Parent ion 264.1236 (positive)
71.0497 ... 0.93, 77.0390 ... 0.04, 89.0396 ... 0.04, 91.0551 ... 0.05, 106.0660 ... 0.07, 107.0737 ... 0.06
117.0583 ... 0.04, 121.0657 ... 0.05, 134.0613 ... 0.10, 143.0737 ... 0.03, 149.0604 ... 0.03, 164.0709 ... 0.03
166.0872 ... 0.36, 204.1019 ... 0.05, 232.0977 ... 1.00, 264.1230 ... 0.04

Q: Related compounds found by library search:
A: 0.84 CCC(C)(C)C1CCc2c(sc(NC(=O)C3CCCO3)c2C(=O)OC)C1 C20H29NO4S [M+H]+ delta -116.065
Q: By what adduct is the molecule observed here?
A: [M+H]+
Q: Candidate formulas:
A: C7H17N7O2S (-0.5 ppm), C14H17NO4 (+2.1 ppm), C7H14F5N5 (-2.3 ppm), C12H14FN5O (-7.3 ppm); 15 CHNOPSFCl formulas within 10 ppm
Q: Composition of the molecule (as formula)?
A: C14H17NO4
Q: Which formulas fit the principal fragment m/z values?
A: 232.0977 C13H14NO3+; 204.1019 C12H14NO2+; 166.0872 C9H12NO2+; 134.0613 C8H8NO+; 121.0657 C8H9O+; 107.0737 C7H9N+; 106.0660 C7H8N+; 71.0497 C4H7O+
Q: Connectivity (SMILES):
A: COC(=O)c1ccc(C)c(NC(=O)C2CCCO2)c1
Q: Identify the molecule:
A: methyl 4-methyl-3-(oxolane-2-amido)benzoate
Q: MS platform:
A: Bruker timsTOF Pro 2
Q: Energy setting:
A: stepped 20/40/60 eV
Q: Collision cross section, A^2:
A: 161.9
